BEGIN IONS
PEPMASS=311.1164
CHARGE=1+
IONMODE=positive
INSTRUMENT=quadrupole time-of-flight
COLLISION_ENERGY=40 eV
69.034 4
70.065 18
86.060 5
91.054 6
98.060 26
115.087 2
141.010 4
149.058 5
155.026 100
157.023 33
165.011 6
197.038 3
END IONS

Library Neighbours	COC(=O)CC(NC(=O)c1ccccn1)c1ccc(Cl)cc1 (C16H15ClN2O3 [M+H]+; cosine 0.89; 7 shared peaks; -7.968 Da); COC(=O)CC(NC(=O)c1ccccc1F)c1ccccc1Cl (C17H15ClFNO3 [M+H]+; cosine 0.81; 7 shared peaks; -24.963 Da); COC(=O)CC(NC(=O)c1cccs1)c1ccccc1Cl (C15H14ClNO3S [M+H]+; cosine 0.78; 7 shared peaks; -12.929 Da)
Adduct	[M+H]+
Formula	C15H19ClN2O3
Groups	ester; amide; methoxy; secondary amine; benzene ring; pyrrolidine; aryl chloride
Smiles	COC(=O)CC(NC(=O)C1CCNC1)c1ccc(Cl)cc1
Name	methyl (3S)-3-(4-chlorophenyl)-3-{[(3R)-pyrrolidin-3-yl]formamido}propanoate
